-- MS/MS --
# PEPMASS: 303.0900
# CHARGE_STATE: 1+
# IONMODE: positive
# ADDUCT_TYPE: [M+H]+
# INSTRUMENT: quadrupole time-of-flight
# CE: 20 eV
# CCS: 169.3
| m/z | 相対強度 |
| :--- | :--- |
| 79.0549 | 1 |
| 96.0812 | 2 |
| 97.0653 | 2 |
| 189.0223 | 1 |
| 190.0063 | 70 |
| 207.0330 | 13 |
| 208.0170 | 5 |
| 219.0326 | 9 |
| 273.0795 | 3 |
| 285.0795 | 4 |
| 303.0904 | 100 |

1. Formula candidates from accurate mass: C16H15ClN2O2 (+1.7 ppm), C11H21ClFO4P (-7.5 ppm), C9H9F3N8O (-8.0 ppm), C11H17F3O4S (+9.1 ppm); 55 CHNOPSFCl formulas within 10 ppm
2. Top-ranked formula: C16H15ClN2O2
3. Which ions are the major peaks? 219.0326 C11H8ClN2O+, 207.0330 C10H8ClN2O+, 190.0063 C10H5ClNO+
4. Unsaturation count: 10
5. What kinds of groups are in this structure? amide; alcohol; benzene ring; pyridine; piperidine; pyrrolidine; aryl chloride
6. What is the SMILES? c12ncccc1cc(Cl)cc2C(=O)N1CC2C(CO)C2C1
